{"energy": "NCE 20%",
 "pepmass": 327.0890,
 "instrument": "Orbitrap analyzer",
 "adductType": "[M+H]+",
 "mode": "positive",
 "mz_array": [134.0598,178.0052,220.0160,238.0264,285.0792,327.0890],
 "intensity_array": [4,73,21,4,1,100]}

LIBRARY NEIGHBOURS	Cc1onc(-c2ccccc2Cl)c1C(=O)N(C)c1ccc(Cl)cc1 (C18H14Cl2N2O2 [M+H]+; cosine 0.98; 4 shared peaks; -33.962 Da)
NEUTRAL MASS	326.0822
CANDIDATE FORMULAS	C18H15ClN2O2 (-1.5 ppm), C12H10N10S (+2.0 ppm), C19H10N4O2 (+4.1 ppm), C13H18ClF3N2S (-4.3 ppm); 38 CHNOPSFCl formulas within 5 ppm
FORMULA	C18H15ClN2O2
FRAGMENTS	220.0160 C11H7ClNO2+, 178.0052 C9H5ClNO+, 134.0598 C8H8NO+
GROUPS	amide, benzene ring, aryl chloride
SMILES	Cc1onc(-c2ccccc2Cl)c1C(=O)N(C)c1ccccc1
NAME	3-(2-chlorophenyl)-N,5-dimethyl-N-phenyl-1,2-oxazole-4-carboxamide
